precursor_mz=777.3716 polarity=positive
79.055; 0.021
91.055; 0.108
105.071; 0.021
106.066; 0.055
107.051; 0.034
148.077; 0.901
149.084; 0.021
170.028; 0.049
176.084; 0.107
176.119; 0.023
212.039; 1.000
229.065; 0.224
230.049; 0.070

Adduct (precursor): [2M+H]+
Exact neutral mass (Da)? 388.1821
Formula: C21H28N2O3S
Give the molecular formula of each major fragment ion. 212.039 C9H10NO3S+; 170.028 C7H8NO2S+; 148.077 C9H10NO+; 106.066 C7H8N+; 91.055 C7H7+
Name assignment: N-{2-methyl-5-[(1-phenylhexan-3-yl)sulfamoyl]phenyl}acetamide
Which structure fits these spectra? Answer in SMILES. CCCC(CCc1ccccc1)NS(=O)(=O)c1ccc(C)c(NC(C)=O)c1
Instrument: Bruker timsTOF Pro 2
Energy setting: 60 eV
CCS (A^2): 257.1
